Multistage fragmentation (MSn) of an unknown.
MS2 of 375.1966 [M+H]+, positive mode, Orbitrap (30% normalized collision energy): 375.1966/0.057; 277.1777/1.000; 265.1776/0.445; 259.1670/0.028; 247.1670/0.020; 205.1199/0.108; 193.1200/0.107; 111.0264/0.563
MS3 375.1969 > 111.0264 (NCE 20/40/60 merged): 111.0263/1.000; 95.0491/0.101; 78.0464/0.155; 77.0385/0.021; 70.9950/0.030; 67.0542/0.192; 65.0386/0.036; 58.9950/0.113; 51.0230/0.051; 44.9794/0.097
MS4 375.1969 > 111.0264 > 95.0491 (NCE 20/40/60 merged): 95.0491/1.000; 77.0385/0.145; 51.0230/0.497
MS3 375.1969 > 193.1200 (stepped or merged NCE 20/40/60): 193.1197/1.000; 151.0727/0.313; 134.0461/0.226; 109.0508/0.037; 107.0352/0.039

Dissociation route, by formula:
C18H27N6OS+ -(C12H20N6O)-> C6H7S+
C18H27N6OS+ -(C10H14OS)-> C8H13N6+
Formula: C18H26N6OS
Smiles: CCCn1cnc2c(NCc3ccc(C)s3)nc(NC(CC)CO)nc21
Name: GV-58
